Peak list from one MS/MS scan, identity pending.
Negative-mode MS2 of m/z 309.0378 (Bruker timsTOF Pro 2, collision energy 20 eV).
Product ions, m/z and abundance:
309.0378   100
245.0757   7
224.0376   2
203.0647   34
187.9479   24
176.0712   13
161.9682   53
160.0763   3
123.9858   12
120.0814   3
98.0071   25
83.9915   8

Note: [M-H]- assumed; M = 309.0378 + 1.0073 = 310.0451 Da.
A 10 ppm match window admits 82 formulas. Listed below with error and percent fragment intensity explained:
C12H14Cl2F2N2O -0.2 ppm, 71%
C13H14N2O3S2 +1.6 ppm, 100%
C10H15FN2O4S2 -2.1 ppm, 100%
Coverage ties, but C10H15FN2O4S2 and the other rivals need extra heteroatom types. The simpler C13H14N2O3S2 is right (+1.6 ppm; RDBE 8).
Formulas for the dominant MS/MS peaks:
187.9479 C5H2NO3S2-, loss of C8H11N
161.9682 C4H4NO2S2-, loss of C9H9NO
83.9915 C3H2NS-, loss of C10H11NO3S
Proposed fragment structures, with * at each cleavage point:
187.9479 *C(=O)CS(=O)(=O)c1nccs1
161.9682 *CS(=O)(=O)c1nccs1
83.9915 *c1nccs1
Hence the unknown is O=S(=O)(CC(=O)Nc1cc(C)cc(C)c1)c1nccs1, corresponding to C13H14N2O3S2.
